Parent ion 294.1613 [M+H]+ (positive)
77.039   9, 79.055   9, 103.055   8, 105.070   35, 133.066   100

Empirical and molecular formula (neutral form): C18H19N3O
Parent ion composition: C18H20N3O+
Write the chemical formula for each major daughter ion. 133.066 C9H9O+; 105.070 C8H9+; 103.055 C8H7+; 77.039 C6H5+
Which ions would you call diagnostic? 77.039 = phenyl
Molecular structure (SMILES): Cc1ccc(C(=O)N(CCC#N)Cc2ccccn2)c(C)c1
Any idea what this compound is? N-(2-cyanoethyl)-2,4-dimethyl-N-[(pyridin-2-yl)methyl]benzamide
MS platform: Bruker timsTOF Pro 2
Which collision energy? stepped 20/40/60 eV
CCS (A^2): 168.7
